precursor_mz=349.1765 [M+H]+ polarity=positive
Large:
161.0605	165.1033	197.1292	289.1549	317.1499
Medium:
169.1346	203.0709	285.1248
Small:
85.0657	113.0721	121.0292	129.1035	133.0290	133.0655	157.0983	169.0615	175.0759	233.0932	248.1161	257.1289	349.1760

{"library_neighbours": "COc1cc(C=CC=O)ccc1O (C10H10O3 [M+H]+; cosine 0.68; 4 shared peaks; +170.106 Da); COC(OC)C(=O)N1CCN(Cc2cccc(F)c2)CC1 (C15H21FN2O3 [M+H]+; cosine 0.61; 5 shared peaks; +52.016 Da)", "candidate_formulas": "C14H20F4N6 (+1.9 ppm), C18H24N2O5 (+2.0 ppm), C16H29O6P (-2.7 ppm), C12H25N6O4P (+5.0 ppm), C13H28Cl2F2N4 (+9.5 ppm); 54 CHNOPSFCl formulas within 10 ppm", "formula": "C18H24N2O5", "fragments": "317.1499 C17H21N2O4+; 289.1549 C16H21N2O3+; 285.1248 C16H17N2O3+; 233.0932 C12H13N2O3+; 161.0605 C10H9O2+", "smiles": "C=CCOc1ccccc1C(=O)N1CCN(C(=O)C(OC)OC)CC1", "name": "2,2-dimethoxy-1-{4-[2-(prop-2-en-1-yloxy)benzoyl]piperazin-1-yl}ethan-1-one", "instrument": "Bruker timsTOF Pro 2", "collision_energy": "20 eV", "ccs": "183.3"}
